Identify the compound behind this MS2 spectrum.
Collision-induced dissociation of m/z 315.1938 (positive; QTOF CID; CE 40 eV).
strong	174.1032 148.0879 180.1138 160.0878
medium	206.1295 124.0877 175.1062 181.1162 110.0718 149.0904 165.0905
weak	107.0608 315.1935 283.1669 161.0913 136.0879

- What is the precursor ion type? [M+H]+
- List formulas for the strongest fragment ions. 180.1138 C9H14N3O+, 174.1032 C10H12N3+, 148.0879 C8H10N3+
- Can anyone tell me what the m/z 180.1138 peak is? C9H14N3O+
- State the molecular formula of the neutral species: C16H22N6O
- Degree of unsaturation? 9
- Identify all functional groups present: methoxy, aniline nitrogen, pyrrolidine, pyrimidine
- Connectivity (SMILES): COC1CC(c2nc(C3CC3)n[nH]2)N(c2ncc(C)c(C)n2)C1
- Name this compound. 2-[(2S,4R)-2-(3-cyclopropyl-1H-1,2,4-triazol-5-yl)-4-methoxypyrrolidin-1-yl]-4,5-dimethylpyrimidine
